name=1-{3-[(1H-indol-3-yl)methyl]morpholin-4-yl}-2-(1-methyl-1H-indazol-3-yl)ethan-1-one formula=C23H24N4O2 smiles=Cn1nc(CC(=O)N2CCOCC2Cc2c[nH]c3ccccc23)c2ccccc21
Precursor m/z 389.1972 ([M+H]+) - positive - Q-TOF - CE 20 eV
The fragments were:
<peaks>
86.0606:0.02 = C4H8NO+
130.0656:0.02 = C9H8N+
145.0772:0.05 = C9H9N2+
156.0818:0.25 = C11H10N+
173.0718:0.04 = C10H9N2O+
216.1139:0.40 = C12H14N3O+
217.1343:0.08 = C13H17N2O+
234.1238:0.05 = C12H16N3O2+
258.1245:0.19 = C14H16N3O2+
260.1398:0.03 = C14H18N3O2+
304.1454:0.06
371.1865:0.09 = C23H23N4O+
389.1982:1.00 = C23H25N4O2+
</peaks>
CCS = 186.0
